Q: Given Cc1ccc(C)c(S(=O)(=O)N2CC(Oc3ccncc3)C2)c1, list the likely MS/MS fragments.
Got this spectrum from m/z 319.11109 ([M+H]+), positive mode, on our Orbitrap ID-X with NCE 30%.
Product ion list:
105.06970:429[C8H9+] 121.06450:28[C8H9O+] 123.08025:999 133.07586:539[C8H9N2+] 162.97346:38 169.03173:748[C8H9O2S+] 180.98406:54 195.04741:24[C10H11O2S+] 224.07408:388[C11H14NO2S+] 264.06905:142 319.11078:24[C16H19N2O3S+]
